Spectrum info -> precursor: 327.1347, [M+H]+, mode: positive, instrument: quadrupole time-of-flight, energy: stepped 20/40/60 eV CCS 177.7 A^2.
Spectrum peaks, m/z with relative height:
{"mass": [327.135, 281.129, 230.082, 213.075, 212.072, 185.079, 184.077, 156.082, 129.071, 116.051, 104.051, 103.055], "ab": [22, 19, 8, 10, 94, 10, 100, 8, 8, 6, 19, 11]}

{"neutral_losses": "CH2O2 (formic acid (or H2O + CO)) to 281.129", "formula": "C18H18N2O4", "smiles": "O=C(O)C1CCCN1C(=O)c1nc(-c2ccccc2)oc1C1CC1"}
